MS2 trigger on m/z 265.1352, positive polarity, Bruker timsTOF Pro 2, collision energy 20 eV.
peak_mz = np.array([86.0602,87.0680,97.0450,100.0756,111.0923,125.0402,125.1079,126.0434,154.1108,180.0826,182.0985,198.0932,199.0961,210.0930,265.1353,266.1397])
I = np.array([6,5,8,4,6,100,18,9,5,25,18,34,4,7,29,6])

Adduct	[M+H]+
Neutral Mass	264.1274
Precursor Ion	C14H18FN2O2+
Formula	C14H17FN2O2
Rdbe	7
Groups	amide, nitrile, benzene ring, aryl fluoride
Name	N-(2-cyano-2-methylethyl)-N-ethyl-2-(4-fluorophenoxy)acetamide
Smiles	CCN(CC(C)C#N)C(=O)COc1ccc(F)cc1
